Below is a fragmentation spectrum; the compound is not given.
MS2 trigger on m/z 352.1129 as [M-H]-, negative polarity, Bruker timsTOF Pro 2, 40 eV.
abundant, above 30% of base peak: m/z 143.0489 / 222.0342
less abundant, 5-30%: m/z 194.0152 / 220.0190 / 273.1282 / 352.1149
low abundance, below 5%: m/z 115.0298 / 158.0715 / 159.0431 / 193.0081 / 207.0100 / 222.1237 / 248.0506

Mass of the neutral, [M-H]- basis: 352.1129 + 1.0073 = 353.1202 Da
Note: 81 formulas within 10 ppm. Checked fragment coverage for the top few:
C19H19N3O2S +1.1 ppm, 100%
C16H20FN3O3S -2.2 ppm, 98%
C16H17F2N3O4 +4.1 ppm, 98%
The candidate C19H19N3O2S wins on explained fragment intensity; error +1.1 ppm, RDBE 12.
Explaining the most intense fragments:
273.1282 C18H15N3-, loss of CH3O2S
222.0342 C9H8N3O2S-, loss of C10H10
220.0190 C9H6N3O2S-, loss of C10H12
194.0152 C8H6N2O2S-, loss of C11H12N
193.0081 C8H5N2O2S-, loss of C11H13N
Substructures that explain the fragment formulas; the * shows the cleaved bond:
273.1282 *c1ccc2ncnc(NC3CCCc4ccccc43)c2c1
222.0342 *Nc1ncnc2ccc(S(C)(=O)=O)cc12
220.0190 *Nc1ncnc2ccc(S(C)(=O)=O)cc12
194.0152 *c1ncnc2ccc(S(*)(=O)=O)cc12
Record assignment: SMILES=CS(=O)(=O)c1ccc2ncnc(NC3CCCc4ccccc43)c2c1; formula=C19H19N3O2S
